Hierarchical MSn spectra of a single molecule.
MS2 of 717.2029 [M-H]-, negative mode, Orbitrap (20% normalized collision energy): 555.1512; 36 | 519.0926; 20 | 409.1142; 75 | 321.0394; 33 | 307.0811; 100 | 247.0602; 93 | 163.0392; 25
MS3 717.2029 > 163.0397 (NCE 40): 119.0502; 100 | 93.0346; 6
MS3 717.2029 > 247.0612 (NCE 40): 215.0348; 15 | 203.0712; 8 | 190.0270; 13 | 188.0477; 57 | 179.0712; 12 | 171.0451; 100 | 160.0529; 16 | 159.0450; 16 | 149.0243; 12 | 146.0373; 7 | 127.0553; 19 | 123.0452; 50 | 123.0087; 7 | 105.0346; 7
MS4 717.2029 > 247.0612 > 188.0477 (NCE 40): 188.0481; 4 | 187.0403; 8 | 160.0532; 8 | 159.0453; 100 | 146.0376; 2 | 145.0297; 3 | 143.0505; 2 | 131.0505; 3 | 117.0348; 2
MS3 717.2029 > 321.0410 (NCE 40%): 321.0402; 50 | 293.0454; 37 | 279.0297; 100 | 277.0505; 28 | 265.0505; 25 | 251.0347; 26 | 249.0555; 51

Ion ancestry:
C34H37O17- -(C25H30O14)-> C9H7O3-
C34H37O17- -(C21H26O12)-> C13H11O5- -(C2H3O2)-> C11H8O3-
What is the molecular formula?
C34H38O17
Translate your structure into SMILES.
COc1cc(-c2c(C)cc(OC3OC(CO)C(O)C(O)C3O)cc2OC2OC(CO)C(O)C(O)C2OC(=O)C=Cc2ccc(O)cc2)oc(=O)c1
Which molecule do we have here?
Aloenin B
Taxa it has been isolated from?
Aloe vera, Aloe ferox, Aloe castellorum, Aloe africana
